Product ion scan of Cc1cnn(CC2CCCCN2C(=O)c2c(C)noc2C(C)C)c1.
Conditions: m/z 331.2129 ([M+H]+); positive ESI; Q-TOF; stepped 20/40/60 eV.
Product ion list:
82.0287:8[C4H4NO+] 96.0807:2[C6H10N+] 98.0965:4[C6H12N+] 108.0810:2[C7H10N+] 138.0552:3[C7H8NO2+] 152.0710:12[C8H10NO2+] 179.1185:20[C10H15N2O+] 249.1603:100[C14H21N2O2+] 331.2129:4[C18H27N4O2+]
CCS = 181.0
